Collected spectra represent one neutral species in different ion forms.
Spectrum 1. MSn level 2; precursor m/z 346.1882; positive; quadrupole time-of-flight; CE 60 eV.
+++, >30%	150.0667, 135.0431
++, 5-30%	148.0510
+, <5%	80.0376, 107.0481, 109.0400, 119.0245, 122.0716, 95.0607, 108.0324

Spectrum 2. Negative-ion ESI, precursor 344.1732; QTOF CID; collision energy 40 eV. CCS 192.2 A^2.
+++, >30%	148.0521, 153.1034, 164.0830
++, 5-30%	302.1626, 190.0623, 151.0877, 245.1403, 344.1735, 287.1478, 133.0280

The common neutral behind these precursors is 345.1809 from 346.1882 as [M+H]+, 345.1805 from 344.1732 as [M-H]-.
1. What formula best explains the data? C17H23N5O3
2. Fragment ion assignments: from the [M+H]+ precursor, 150.0667 C7H8N3O+; 148.0510 C7H6N3O+; 135.0431 C8H7O2+; 107.0481 C7H7O+; 80.0376 C4H4N2+
3. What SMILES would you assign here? CC(=O)N(C)c1ccc(NC(=O)N2CCCC3C(=O)N(C)CC32)cn1
